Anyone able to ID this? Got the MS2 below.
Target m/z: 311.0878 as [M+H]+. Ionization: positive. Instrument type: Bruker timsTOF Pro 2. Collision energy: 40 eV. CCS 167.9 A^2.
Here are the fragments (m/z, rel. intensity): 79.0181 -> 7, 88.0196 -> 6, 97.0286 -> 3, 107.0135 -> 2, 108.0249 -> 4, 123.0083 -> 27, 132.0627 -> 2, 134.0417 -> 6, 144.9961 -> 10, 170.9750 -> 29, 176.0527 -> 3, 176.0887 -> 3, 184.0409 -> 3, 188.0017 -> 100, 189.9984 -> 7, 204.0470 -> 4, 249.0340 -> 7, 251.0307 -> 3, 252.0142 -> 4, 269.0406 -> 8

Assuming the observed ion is [M+H]+, M is 311.0878 - 1.0073 = 310.0805 Da.
Taking C11H16F2N2O4S from the 68 candidates at 10 ppm (+2.1 ppm error, RDBE 4).
With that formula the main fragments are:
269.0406 C8H11F2N2O4S+, loss of propene (C3H6)
249.0340 C8H10FN2O4S+, loss of C3H7F
188.0017 C6H6NO4S+, loss of C5H11F2N
170.9750 C6H3O4S+, loss of C5H14F2N2
134.0417 C5H6F2NO+, loss of C6H11NO3S
88.0196 C3H3FNO+, loss of C8H14FNO3S
79.0181 C5H3O+, loss of C6H14F2N2O3S
Fragment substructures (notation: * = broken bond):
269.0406 *N(CC(F)F)C(=O)c1cc(S(N)(=O)=O)c(C)o1
188.0017 *C(=O)c1cc(S(N)(=O)=O)c(C)o1
170.9750 *C(=O)c1cc(S(*)(=O)=O)c(C)o1
134.0417 *CCN(CC(F)F)C(*)=O
Solution: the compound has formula C11H16F2N2O4S and SMILES CCCN(CC(F)F)C(=O)c1cc(S(N)(=O)=O)c(C)o1.
Some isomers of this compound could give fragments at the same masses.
